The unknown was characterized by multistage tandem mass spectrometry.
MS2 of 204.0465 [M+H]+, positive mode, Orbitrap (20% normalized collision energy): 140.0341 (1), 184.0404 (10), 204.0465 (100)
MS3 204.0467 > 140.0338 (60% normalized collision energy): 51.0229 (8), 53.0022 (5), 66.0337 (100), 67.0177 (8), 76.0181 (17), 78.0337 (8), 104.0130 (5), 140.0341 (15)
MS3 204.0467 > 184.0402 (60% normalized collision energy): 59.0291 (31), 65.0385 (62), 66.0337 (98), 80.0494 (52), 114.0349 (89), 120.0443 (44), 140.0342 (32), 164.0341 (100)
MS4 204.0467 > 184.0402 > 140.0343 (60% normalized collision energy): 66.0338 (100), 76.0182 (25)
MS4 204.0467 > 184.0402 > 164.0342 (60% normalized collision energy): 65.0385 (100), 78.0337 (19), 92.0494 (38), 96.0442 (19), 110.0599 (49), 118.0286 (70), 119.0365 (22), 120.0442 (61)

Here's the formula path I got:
C8H8F2NO3+ -(C2H2F2)-> C6H6NO3+
C8H8F2NO3+ -(FH)-> C8H7FNO3+ -(C2HF)-> C6H6NO3+
C8H8F2NO3+ -(FH)-> C8H7FNO3+ -(FH)-> C8H6NO3+
Chemical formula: C8H7F2NO3
What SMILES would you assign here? O=C(O)c1ccn(CC(F)F)c(=O)c1
Proper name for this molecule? 1-(2,2-difluoroethyl)-2-oxo-1,2-dihydropyridine-4-carboxylic acid
